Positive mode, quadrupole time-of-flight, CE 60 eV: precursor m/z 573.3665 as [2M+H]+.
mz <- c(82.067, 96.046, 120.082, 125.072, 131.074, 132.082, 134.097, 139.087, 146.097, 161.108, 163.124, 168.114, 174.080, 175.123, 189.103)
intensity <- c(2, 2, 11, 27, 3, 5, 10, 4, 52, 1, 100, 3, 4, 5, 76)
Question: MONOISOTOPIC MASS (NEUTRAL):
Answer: 286.1794
Question: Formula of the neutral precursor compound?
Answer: C16H22N4O
Question: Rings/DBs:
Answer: 8
Question: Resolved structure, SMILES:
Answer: N1(C(=O)NC2C3CNCC32)CCN(C)c2ccccc2C1
